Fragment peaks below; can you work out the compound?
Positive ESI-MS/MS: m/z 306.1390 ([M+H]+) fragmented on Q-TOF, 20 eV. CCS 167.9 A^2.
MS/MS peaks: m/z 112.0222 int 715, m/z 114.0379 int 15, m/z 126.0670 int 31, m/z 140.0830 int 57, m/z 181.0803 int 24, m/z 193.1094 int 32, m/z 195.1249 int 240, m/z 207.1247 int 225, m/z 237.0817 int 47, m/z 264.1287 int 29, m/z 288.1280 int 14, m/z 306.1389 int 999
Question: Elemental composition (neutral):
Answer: C14H19N5OS
Question: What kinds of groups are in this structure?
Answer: amide; tertiary amine; pyrrolidine; pyrazole; thiazole
Question: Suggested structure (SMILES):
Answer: CC(=O)Nc1ccn(C2CCN(Cc3scnc3C)C2)n1
Question: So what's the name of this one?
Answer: N-(1-{1-[(4-methyl-1,3-thiazol-5-yl)methyl]pyrrolidin-3-yl}-1H-pyrazol-3-yl)acetamide
